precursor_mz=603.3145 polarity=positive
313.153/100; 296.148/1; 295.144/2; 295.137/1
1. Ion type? [2M+Na]+
2. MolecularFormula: C16H22N2O3
3. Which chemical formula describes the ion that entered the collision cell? C32H44N4NaO6+
4. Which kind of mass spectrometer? Bruker timsTOF Pro 2
5. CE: 20/40/60 eV combined
6. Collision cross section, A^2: 235.2
